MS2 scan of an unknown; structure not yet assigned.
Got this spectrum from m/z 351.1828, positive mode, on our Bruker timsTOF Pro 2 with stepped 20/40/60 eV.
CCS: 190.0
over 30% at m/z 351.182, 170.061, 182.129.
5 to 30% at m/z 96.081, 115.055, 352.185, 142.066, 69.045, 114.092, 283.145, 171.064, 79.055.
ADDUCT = [M+H]+
FORMULA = C20H22N4O2
RDBE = 12
GROUPS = amide, alcohol, benzene ring, imidazole
SMILES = O=C(NC1CC(Cn2ccnc2)CC1O)c1[nH]ccc1-c1ccccc1
